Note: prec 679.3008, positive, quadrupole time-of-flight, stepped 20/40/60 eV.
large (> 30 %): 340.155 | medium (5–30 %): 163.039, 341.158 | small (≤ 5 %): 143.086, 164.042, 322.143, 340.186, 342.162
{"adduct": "[2M+H]+", "neutral_mass": "339.1471", "formula": "C20H21NO4", "precursor_ion": "C40H43N2O8+", "fragments": "340.155 C20H22NO4+, 163.039 C9H7O3+", "smiles": "O=C(c1ccc2c(c1)OCCO2)N1CC(O)C(Cc2ccccc2)C1"}
